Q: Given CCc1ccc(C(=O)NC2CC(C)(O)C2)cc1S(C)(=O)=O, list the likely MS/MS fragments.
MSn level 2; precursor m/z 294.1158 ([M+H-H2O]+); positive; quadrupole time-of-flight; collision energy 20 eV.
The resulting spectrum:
m/z 294.116 (I 175),
m/z 228.070 (I 61),
m/z 213.041 (I 69),
m/z 211.043 (I 999)
CCS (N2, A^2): 172.8
